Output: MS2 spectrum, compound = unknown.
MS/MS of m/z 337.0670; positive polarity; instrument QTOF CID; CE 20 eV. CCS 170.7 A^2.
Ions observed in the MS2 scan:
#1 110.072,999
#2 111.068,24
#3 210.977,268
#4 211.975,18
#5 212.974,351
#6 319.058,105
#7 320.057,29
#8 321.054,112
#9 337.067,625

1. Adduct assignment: [M+H]+
2. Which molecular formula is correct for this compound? C14H17BrN4O
3. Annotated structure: Cc1cc(C)c(Br)c(C(=O)NCCc2nncn2C)c1
4. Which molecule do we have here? 2-bromo-3,5-dimethyl-N-[2-(4-methyl-4H-1,2,4-triazol-3-yl)ethyl]benzamide
